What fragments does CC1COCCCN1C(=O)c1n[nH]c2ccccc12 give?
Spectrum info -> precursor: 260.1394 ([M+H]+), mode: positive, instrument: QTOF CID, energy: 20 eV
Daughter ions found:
strong (>30%): 116.1080 [C6H14NO+] 145.0406 [C8H5N2O+] 260.1398 [C14H18N3O2+]
medium (5-30%): 174.0672 [C9H8N3O+] 202.0980 [C11H12N3O+]
weak (<5%): 98.0971 [C6H12N+]
